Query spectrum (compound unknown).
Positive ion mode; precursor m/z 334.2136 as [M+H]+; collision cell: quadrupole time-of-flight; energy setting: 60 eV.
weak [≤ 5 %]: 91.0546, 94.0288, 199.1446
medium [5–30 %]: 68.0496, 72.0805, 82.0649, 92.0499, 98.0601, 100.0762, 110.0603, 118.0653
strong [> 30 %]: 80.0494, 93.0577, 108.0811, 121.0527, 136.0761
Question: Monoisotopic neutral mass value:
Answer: 333.2052
Question: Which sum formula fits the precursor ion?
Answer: C18H28N3O3+
Question: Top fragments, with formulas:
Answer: 136.0761 C8H10NO+, 121.0527 C7H7NO+, 108.0811 C7H10N+, 93.0577 C6H7N+, 80.0494 C5H6N+
Question: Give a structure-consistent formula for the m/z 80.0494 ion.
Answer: C5H6N+
Question: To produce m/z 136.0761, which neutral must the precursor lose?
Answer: C10H18N2O2
Question: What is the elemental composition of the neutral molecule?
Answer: C18H27N3O3
Question: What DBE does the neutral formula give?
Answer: 7
Question: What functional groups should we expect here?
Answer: amide; alcohol; piperidine; pyrrolidine
Question: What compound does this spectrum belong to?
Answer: 1-[2-(propan-2-yl)-1H-pyrrole-3-carbonyl]-3-(pyrrolidine-1-carbonyl)piperidin-3-ol
Question: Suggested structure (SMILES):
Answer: CC(C)c1[nH]ccc1C(=O)N1CCCC(O)(C(=O)N2CCCC2)C1
